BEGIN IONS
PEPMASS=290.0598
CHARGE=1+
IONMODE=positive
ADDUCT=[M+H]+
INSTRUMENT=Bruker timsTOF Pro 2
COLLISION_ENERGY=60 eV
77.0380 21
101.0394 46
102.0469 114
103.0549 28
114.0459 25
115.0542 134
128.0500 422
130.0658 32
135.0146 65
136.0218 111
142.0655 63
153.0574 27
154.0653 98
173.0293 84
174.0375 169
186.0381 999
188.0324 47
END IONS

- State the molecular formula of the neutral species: C13H11N3O3S
- What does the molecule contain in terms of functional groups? amide; nitro; benzene ring; thiazole
- Connectivity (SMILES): CNC(=O)c1cnc(C=Cc2ccc([N+](=O)[O-])cc2)s1
